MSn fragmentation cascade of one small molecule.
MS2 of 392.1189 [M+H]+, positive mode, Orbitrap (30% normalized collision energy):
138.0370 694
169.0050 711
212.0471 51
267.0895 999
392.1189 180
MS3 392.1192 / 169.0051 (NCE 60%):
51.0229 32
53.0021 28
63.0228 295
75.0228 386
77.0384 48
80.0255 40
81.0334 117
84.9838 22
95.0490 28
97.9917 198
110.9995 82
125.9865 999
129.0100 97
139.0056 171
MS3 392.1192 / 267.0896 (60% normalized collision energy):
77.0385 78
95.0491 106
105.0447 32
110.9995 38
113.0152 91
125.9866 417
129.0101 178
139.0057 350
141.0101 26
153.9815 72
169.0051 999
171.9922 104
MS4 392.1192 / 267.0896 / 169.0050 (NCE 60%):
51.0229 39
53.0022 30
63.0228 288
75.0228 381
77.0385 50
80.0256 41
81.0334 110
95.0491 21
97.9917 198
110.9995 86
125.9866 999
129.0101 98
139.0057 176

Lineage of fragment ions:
C19H23ClN3O2S+, minus C11H17N3S gives C8H6ClO2+
C19H23ClN3O2S+, minus C6H7NS gives C13H16ClN2O2+, minus C5H10N2 gives C8H6ClO2+
- Molecular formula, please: C19H22ClN3O2S
- Assigned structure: COc1ccc(Cl)cc1C(=O)N1CCN(Cc2nc(C3CC3)cs2)CC1
